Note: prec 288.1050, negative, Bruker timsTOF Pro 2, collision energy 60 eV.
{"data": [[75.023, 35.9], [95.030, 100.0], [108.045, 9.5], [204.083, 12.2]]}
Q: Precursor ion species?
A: [M-H]-
Q: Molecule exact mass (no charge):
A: 289.1114
Q: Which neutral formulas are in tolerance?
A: C11H20ClN5S (-1.8 ppm), C16H16FNO3 (+3.0 ppm), C19H15NO2 (+6.9 ppm); 30 CHNOPSFCl formulas within 10 ppm
Q: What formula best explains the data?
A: C16H16FNO3
Q: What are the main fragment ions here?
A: 204.083 C12H11FNO-, 108.045 C6H6NO-, 95.030 C6H4F-, 75.023 C6H3-
Q: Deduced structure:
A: O=C(O)C12CC(C(=O)NC3CC3c3cccc(F)c3)(C1)C2
